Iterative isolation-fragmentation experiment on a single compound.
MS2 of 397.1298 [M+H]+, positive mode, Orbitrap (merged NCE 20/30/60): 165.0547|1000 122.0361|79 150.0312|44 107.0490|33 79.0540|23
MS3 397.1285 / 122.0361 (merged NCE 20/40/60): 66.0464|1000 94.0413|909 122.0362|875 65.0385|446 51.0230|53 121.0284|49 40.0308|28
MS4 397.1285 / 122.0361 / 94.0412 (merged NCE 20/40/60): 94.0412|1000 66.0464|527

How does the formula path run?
C22H21O7+, minus C15H15O5 gives C7H6O2+, minus CO gives C6H6O+
{"formula": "C22H20O7", "np_class": "Polyketides; Chromanes", "name": "[7-methyl-6,8-dioxo-3-[(E)-prop-1-enyl]isochromen-7-yl] 4-hydroxy-2-methoxy-6-methylbenzoate", "smiles": "CC=CC1=CC2=CC(=O)C(C)(OC(=O)c3c(C)cc(O)cc3OC)C(=O)C2=CO1"}
